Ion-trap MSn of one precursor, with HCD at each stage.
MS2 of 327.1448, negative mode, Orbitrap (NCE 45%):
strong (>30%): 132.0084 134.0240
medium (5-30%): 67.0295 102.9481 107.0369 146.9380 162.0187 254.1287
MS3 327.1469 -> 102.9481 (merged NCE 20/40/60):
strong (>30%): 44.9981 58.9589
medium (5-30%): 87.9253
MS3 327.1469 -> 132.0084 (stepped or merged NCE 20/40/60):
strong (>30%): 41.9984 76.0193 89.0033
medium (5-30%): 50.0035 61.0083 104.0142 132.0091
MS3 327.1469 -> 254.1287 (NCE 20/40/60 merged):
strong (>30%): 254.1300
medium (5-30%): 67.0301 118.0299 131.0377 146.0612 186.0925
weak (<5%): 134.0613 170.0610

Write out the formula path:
C17H19N4O3- -(C10H17N3O)-> C7H2NO2-
C17H19N4O3- -(C2H3NO2)-> C15H16N3O-
How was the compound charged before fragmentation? [M-H]-. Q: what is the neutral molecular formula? C17H20N4O3. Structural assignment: O=C(Nc1ccc2c(c1)OCO2)N1CCC(Cn2cccn2)CC1.
